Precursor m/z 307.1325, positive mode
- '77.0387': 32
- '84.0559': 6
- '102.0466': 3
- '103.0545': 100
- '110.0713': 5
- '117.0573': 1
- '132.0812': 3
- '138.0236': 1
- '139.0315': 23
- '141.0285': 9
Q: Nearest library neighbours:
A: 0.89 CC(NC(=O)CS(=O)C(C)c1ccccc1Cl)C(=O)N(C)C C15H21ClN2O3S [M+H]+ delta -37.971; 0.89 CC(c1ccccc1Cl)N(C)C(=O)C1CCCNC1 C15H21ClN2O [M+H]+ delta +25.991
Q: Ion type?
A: [M+H]+
Q: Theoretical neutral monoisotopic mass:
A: 306.1247
Q: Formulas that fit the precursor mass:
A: C11H20FN4O3P (-1.6 ppm), C15H19ClN4O (+1.6 ppm), C13H18N6OS (-3.5 ppm), C13H23O6P (+6.5 ppm); 42 CHNOPSFCl formulas within 10 ppm
Q: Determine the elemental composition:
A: C15H19ClN4O
Q: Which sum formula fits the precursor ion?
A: C15H20ClN4O+
Q: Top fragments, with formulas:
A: 139.0315 C8H8Cl+, 110.0713 C5H8N3+, 103.0545 C8H7+, 102.0466 C8H6+, 84.0559 C3H6N3+, 77.0387 C6H5+
Q: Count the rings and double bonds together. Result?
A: 8
Q: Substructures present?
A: tertiary amine; benzene ring; morpholine; aryl chloride
Q: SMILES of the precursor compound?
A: Cn1cnnc1C1CN(CCc2ccccc2Cl)CCO1
Q: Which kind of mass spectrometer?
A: Bruker timsTOF Pro 2
Q: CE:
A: 60 eV
Q: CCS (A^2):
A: 163.7
